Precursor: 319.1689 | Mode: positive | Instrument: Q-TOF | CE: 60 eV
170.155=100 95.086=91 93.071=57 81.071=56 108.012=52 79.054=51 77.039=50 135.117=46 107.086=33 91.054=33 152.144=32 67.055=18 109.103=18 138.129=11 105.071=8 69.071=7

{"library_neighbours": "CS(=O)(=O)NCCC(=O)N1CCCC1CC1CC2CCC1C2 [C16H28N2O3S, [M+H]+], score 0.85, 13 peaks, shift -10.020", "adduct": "[M+H]+", "candidate_formulas": "C14H26N2O4S (+0.9 ppm), C13H24FN4O2P (-1.5 ppm), C17H23ClN4 (+1.6 ppm), C9H21F3N6O3 (-3.5 ppm); 31 CHNOPSFCl formulas within 10 ppm", "formula": "C14H26N2O4S", "smiles": "CS(=O)(=O)NCCC(=O)N1CC2(CCCC2)CCC1CO"}
